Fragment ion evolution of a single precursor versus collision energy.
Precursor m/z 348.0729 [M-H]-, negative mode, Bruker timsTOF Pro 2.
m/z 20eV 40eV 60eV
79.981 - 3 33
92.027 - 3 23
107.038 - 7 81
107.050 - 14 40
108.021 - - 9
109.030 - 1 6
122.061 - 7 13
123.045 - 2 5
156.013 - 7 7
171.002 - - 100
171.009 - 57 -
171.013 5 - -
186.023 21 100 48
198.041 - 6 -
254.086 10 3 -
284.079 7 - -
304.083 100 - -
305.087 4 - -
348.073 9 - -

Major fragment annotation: 304.083 C13H16F2NO3S-, 186.023 C7H8NO3S-, 107.050 C7H7O-, 92.027 C6H4O-, 79.981 H2NO2S-. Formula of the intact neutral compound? C14H17F2NO5S. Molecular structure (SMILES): COc1cc(S(=O)(=O)NCC2C(C)(C)C2(F)F)ccc1C(=O)O. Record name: 4-{[(2,2-difluoro-3,3-dimethylcyclopropyl)methyl]sulfamoyl}-2-methoxybenzoic acid.
